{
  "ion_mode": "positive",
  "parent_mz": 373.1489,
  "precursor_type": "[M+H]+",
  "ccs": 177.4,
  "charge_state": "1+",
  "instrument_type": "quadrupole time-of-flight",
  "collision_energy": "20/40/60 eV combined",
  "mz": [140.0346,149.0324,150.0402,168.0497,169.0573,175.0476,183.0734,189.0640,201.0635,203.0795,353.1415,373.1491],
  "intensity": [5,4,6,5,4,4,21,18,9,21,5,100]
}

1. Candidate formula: C16H19F3N4O3
2. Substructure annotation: amide; methoxy; imidazole; trifluoromethyl
3. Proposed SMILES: COCc1cc(C(=O)N(C)CC2CCc3nc(C(F)(F)F)cn3C2)no1
